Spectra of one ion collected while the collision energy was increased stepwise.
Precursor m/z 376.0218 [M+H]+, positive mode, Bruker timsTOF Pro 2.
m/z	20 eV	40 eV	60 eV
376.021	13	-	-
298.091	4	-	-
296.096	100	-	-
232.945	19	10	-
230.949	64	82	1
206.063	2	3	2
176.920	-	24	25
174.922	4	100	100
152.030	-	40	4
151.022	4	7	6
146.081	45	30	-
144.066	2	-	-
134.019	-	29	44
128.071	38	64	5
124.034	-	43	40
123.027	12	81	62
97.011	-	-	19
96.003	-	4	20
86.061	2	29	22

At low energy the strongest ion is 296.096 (C14H18NO4S+), but at high energy 174.922 (C5H4BrS+) outgrows it.
Which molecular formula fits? C14H18BrNO4S
What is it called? 2-{4-[4-(5-bromothiophen-2-yl)butanoyl]morpholin-2-yl}acetic acid
In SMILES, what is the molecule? O=C(O)CC1CN(C(=O)CCCc2ccc(Br)s2)CCO1
